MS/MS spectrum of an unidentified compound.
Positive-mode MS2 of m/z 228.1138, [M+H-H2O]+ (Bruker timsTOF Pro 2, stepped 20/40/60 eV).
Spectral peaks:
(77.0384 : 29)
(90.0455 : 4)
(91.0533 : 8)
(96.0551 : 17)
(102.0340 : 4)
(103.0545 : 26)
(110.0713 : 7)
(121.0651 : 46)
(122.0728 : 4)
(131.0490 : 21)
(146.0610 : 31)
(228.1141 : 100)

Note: [M+H-H2O]+ assumed; M = 228.1138 + 17.0033 = 245.1171 Da.
At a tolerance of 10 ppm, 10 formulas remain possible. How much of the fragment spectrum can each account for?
C5H17ClFN7O +1.5 ppm, 60%
C10H16FN3O3 -2.0 ppm, 72%
C13H15N3O2 +2.7 ppm, 100%
C11H20NO3P -4.0 ppm, 60%
C13H15N3O2 explains the most fragment signal, so it is taken as the formula (+2.7 ppm, 8 rings plus double bonds).
Formulas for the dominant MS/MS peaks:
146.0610 C9H8NO+, loss of C4H6N2
131.0490 C9H7O+, loss of C4H7N3
122.0728 C6H8N3+, loss of C7H6O
121.0651 C8H9O+, loss of C5H5N3
110.0713 C5H8N3+, loss of C8H6O
103.0545 C8H7+, loss of C5H7N3O
96.0551 C4H6N3+, loss of C9H8O
91.0533 C7H7+, loss of C6H7N3O
77.0384 C6H5+, loss of C7H9N3O; phenyl
Q: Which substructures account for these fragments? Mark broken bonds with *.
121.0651 *C(C)Oc1ccccc1
96.0551 *Nc1ccn(C)n1
77.0384 *c1ccccc1
What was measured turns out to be CC(Oc1ccccc1)C(=O)Nc1ccn(C)n1, i.e. C13H15N3O2.
Caveat: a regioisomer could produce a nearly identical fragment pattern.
